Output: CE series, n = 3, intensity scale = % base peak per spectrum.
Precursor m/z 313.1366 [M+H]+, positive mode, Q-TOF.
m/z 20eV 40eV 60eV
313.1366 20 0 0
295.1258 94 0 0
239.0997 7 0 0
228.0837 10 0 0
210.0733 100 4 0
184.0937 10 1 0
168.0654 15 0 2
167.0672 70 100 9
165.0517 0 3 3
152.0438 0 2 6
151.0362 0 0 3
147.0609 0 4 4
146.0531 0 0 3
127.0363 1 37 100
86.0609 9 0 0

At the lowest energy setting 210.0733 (C11H10F2NO+) is the base peak; at the highest, 127.0363 (C7H5F2+) is.
{"fragments": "295.1258 C15H17F2N2O2+; 210.0733 C11H10F2NO+; 168.0654 C8H10NO3+; 167.0672 C10H9F2+; 127.0363 C7H5F2+", "formula": "C15H18F2N2O3", "smiles": "c1c(F)cc(F)c2c1C(C)N(C(=O)NCC(C)C(=O)O)CC2", "name": "3-[(5,7-difluoro-1-methyl-1,2,3,4-tetrahydroisoquinoline-2-carbonyl)amino]-2-methylpropanoic acid"}
